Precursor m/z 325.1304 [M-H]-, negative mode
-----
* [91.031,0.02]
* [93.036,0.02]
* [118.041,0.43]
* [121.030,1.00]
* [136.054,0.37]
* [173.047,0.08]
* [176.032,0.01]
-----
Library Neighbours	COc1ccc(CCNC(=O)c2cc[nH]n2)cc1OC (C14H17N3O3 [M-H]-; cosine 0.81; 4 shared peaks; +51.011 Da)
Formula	C17H18N4O3
Smiles	COc1ccc(CC(=O)NCc2nnc3ccccn23)cc1OC
Instrument	Bruker timsTOF Pro 2
Collision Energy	40 eV
Ccs	174.6
